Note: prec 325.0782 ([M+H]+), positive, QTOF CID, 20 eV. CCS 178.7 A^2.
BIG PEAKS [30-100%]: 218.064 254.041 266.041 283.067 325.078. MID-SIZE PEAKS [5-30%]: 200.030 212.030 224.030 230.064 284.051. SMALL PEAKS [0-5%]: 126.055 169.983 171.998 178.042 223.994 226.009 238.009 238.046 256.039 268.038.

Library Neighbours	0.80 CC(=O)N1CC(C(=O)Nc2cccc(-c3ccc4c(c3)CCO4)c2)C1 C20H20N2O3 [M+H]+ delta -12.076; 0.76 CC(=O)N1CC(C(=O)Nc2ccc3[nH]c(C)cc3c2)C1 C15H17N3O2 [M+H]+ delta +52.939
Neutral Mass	324.0699
Formula	C15H17ClN2O2S
Fragments	283.067 C13H16ClN2OS+, 266.041 C13H13ClNOS+, 254.041 C12H13ClNOS+, 230.064 C13H12NOS+, 224.030 C11H11ClNS+, 218.064 C12H12NOS+, 212.030 C10H11ClNS+, 200.030 C9H11ClNS+
Neutral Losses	C2H2O (ketene) to 283.067
Smiles	N1(C(=O)C2CN(C(C)=O)C2)CCCSc2ccc(Cl)cc21
